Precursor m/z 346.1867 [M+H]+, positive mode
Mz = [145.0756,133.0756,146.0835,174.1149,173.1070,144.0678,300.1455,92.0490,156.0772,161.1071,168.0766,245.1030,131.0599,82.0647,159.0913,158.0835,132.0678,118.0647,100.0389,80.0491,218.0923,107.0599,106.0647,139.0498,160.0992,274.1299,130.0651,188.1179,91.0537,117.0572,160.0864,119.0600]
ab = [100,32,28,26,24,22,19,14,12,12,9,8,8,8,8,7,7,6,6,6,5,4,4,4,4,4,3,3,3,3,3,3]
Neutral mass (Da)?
345.1801
Based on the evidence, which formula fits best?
C17H23N5O3
Q: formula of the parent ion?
C17H24N5O3+
Annotated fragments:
300.1455 C15H18N5O2+, 174.1149 C11H14N2+, 173.1070 C11H13N2+, 146.0835 C9H10N2+, 145.0756 C9H9N2+, 144.0678 C9H8N2+, 133.0756 C8H9N2+, 92.0490 C6H6N+
Which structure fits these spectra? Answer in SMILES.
COc1cc(OC)nc(NCc2ccnc(N3CCCC(O)C3)c2)n1
Instrument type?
Orbitrap ID-X
Collision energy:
NCE 60%
